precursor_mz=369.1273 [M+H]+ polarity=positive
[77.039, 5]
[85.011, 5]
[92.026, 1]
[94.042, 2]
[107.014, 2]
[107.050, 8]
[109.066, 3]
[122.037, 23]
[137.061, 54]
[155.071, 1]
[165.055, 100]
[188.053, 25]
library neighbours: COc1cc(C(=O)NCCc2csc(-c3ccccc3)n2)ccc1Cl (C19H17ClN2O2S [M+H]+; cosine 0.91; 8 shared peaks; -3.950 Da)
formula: C20H20N2O3S
precursor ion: C20H21N2O3S+
rdbe: 12
smiles: COc1cc(OC)cc(C(=O)NCCc2csc(-c3ccccc3)n2)c1
instrument: Bruker timsTOF Pro 2
collision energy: 40 eV
ccs: 190.7
